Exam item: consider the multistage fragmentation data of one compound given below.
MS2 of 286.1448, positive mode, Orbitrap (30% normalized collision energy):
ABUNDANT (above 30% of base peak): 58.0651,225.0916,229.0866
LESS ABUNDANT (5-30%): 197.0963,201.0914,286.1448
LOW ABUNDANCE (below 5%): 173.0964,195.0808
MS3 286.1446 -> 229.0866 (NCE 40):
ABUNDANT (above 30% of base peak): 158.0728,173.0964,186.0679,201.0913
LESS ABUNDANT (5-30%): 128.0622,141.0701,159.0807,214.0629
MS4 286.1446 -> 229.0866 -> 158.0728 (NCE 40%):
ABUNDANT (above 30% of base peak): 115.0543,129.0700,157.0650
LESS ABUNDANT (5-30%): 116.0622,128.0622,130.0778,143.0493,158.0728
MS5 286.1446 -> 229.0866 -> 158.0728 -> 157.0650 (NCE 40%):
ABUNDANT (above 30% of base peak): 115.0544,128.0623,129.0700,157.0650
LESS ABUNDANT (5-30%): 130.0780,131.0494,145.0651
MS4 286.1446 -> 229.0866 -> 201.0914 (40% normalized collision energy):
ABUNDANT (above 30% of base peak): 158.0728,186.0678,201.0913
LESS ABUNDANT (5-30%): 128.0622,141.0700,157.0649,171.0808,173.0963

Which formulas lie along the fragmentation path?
C17H20NO3+ -(C3H7N)-> C14H13O3+ -(C3H3O2)-> C11H10O+ -(H)-> C11H9O+
C17H20NO3+ -(C3H7N)-> C14H13O3+ -(CO)-> C13H13O2+
Ionization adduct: [M+H]+
Based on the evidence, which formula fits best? C17H19NO3
Class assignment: Alkaloids and derivatives > Amaryllidaceae alkaloids > Galanthamine-type amaryllidaceae alkaloids
Classify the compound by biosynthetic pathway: Alkaloids / Tyrosine alkaloids
Report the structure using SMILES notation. COc1ccc2c3c1OC1CC(=O)C=CC31CCN(C)C2
Substance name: Galanthaminone
What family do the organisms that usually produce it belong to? Amaryllidaceae
